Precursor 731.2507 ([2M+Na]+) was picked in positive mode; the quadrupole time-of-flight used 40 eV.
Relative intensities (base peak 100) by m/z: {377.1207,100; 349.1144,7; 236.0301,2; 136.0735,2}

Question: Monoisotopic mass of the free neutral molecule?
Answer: 354.1304
Question: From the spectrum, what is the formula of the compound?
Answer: C16H17F3N4O2
Question: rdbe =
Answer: 9
Question: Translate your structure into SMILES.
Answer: C1C(O)CC1CN(C)C(=O)c1cn(-c2ccccc2C(F)(F)F)nn1
